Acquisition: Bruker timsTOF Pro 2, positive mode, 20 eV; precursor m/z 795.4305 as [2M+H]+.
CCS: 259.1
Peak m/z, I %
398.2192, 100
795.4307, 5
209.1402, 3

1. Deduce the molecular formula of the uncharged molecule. C21H27N5O3
2. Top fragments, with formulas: 398.2192 C21H28N5O3+; 209.1402 C10H17N4O+
3. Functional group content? urea; benzene ring; pyrrolidine
4. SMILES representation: O1CCc2ccc(CNC(=O)N3CCC(C4CC4)C3c3n[nH]c(=O)n3C)cc2C1
